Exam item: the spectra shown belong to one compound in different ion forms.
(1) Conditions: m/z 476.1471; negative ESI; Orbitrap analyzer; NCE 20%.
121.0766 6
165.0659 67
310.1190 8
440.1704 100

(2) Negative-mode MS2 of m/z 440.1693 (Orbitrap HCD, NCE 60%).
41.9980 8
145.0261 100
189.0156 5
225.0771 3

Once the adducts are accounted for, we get 441.1777 from 476.1471 as [M+Cl]-, 441.1766 from 440.1693 as [M-H]-.
1. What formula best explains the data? C23H22F3N5O
2. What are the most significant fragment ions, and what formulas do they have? from the [M-H]- precursor, 225.0771 C12H9N4O-, 41.9980 CNO-
3. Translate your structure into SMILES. CN1CCN(c2ccc(-c3cccc(NC(=O)c4ccc(C(F)(F)F)cc4)c3)nn2)CC1
